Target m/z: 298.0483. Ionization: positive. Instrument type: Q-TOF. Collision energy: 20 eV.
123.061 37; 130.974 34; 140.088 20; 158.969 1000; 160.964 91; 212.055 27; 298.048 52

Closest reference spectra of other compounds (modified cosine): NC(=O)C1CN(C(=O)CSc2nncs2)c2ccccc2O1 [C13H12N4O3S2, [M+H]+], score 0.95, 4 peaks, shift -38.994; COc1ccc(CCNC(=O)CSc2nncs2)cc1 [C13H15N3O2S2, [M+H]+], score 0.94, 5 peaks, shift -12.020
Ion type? [M+H]+
Formulas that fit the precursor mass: C12H12FN3OS2 (+1.5 ppm), C17H6F3NO (+2.9 ppm), C11H8FN3O6 (+4.4 ppm); 57 CHNOPSFCl formulas within 10 ppm
Q: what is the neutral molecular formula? C12H12FN3OS2
Report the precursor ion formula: C12H13FN3OS2+
Neutral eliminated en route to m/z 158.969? C8H10FN
Which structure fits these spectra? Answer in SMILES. c1cccc(F)c1CCNC(=O)CSc1nncs1
